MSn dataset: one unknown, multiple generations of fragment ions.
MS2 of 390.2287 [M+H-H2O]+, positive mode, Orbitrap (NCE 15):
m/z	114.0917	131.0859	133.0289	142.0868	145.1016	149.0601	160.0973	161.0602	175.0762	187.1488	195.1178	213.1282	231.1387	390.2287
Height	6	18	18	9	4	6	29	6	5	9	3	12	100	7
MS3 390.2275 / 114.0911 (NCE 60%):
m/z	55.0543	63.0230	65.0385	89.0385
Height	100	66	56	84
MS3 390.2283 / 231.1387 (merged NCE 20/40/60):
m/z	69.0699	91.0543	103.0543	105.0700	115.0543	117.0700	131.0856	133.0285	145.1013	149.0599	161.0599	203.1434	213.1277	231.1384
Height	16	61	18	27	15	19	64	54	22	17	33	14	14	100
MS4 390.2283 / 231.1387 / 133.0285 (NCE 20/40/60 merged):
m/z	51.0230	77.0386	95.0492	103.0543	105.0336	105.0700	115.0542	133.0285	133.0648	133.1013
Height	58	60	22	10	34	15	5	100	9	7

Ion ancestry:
C22H32NO5+, minus C16H20O4 gives C6H12NO+
C22H32NO5+, minus C7H13NO3 gives C15H19O2+, minus C7H14 gives C8H5O2+
1. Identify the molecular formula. C22H33NO6
2. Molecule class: Organoheterocyclic compounds / Naphthofurans
3. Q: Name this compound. Berkedrimane B
4. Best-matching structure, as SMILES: C(C)(C)C(NC(C)=O)C(=O)OC1CCC(C)(C)C2CC=C3C(=O)OCC3(O)C12C
5. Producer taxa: Penicillium solitum
